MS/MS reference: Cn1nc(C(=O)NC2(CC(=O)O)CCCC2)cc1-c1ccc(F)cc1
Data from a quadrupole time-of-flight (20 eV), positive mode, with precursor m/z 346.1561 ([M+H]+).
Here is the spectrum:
msms:
- mz: 109.0656
  intensity: 63
- mz: 203.0623
  intensity: 1000
  ion: "C11H8FN2O+"
- mz: 220.0887
  intensity: 912
  ion: "C11H11FN3O+"
- mz: 221.0869
  intensity: 105
- mz: 286.1354
  intensity: 186
  ion: "C16H17FN3O+"
- mz: 328.1458
  intensity: 189
  ion: "C18H19FN3O2+"
- mz: 346.1565
  intensity: 141
  ion: "C18H21FN3O3+"
